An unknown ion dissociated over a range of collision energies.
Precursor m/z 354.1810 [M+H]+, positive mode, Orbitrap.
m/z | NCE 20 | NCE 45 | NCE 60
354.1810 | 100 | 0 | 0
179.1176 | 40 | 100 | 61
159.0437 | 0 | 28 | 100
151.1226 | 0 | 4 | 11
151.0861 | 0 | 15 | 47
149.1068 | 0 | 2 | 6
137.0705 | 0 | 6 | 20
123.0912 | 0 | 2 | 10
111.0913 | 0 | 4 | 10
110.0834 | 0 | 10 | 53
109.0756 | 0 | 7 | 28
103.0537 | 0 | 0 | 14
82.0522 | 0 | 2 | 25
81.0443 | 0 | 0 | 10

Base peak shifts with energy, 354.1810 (C20H24N3O3+) first, then 159.0437 (C10H7O2+) at the top of the ramp.
1. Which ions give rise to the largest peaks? 179.1176 C10H15N2O+, 159.0437 C10H7O2+, 151.1226 C9H15N2+, 151.0861 C8H11N2O+, 137.0705 C7H9N2O+, 123.0912 C7H11N2+, 111.0913 C6H11N2+, 110.0834 C6H10N2+
2. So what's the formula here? C20H23N3O3
3. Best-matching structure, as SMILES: CCn1ccnc1C1OCCCC1NC(=O)c1oc2ccccc2c1C
